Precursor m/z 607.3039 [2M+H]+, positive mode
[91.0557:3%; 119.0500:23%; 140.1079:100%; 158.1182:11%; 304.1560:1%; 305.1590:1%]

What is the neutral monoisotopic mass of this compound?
303.1471
Neutral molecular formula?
C17H21NO4
Fragmentation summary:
158.1182 C8H16NO2+; 140.1079 C8H14NO+; 119.0500 C8H7O+
Characteristic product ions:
91.0557 = benzyl/tropylium
Rings/DBs:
8
Output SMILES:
C1CCCC(CCC(=O)O)N1C(=O)C1COc2ccccc21
Instrument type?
Bruker timsTOF Pro 2
Energy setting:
60 eV
Collision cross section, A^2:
224.0
